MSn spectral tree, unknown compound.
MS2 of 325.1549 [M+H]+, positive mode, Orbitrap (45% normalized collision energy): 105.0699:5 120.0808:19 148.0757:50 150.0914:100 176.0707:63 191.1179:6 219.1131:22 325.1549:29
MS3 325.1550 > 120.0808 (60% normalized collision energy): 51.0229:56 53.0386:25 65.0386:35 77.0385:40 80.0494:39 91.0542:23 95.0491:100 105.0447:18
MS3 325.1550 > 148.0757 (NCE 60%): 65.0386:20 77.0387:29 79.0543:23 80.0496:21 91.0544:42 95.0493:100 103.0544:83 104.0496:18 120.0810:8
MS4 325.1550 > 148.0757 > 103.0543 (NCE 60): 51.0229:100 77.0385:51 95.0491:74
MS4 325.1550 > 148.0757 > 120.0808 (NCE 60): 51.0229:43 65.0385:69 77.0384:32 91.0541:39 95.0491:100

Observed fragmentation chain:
C19H21N2O3+ -(C11H11NO3)-> C8H10N+
C19H21N2O3+ -(C10H11NO2)-> C9H10NO+ -(CH3NO)-> C8H7+
C19H21N2O3+ -(C10H11NO2)-> C9H10NO+ -(CO)-> C8H10N+
FORMULA: C19H20N2O3
SMILES: O=C(c1cc(=O)[nH]c2c1CCCC2)N1CCOc2ccccc2C1
